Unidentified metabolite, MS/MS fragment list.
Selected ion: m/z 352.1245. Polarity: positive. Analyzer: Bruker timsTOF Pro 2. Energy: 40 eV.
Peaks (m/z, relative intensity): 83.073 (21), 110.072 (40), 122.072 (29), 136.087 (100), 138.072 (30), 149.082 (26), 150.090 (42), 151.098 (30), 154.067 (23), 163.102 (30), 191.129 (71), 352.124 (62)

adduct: [M+H]+
formula: C15H18FN5O2S
smiles: S(=O)(=O)(c1cncc(F)c1)N1CCCC(c2nncn2C2CC2)C1
name: 3-{[3-(4-cyclopropyl-4H-1,2,4-triazol-3-yl)piperidin-1-yl]sulfonyl}-5-fluoropyridine
